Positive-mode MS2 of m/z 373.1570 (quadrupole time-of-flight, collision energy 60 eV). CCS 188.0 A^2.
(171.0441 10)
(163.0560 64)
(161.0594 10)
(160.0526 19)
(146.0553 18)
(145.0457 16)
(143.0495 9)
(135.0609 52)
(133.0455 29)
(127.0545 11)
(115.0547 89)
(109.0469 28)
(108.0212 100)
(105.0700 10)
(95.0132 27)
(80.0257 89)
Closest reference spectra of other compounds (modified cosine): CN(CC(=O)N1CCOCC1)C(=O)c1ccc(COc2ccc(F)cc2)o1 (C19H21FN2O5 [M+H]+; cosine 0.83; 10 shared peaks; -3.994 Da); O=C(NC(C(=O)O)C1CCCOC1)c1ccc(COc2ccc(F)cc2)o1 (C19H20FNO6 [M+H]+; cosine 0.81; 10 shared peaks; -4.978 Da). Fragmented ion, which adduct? [M+H]+. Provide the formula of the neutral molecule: C20H21FN2O4. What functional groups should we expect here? amide, tertiary amine, benzene ring, furan, aryl fluoride. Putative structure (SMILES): CN(C)C(CNC(=O)c1ccc(COc2ccc(F)cc2)o1)c1ccco1.
